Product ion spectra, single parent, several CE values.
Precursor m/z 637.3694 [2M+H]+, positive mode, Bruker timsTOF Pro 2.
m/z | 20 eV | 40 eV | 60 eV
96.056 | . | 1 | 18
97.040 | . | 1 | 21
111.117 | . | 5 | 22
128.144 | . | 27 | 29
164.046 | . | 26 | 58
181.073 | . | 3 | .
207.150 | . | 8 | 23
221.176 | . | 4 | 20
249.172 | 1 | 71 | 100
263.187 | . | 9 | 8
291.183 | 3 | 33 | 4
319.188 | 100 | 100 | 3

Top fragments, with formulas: 319.188 C15H23N6O2+; 128.144 C8H18N+; 111.117 C8H15+; 97.040 C4H5N2O+. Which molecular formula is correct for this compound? C15H22N6O2. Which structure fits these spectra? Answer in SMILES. Cc1nc(Cn2cc(C(=O)NCC3(C)CCCCC3)nn2)no1.
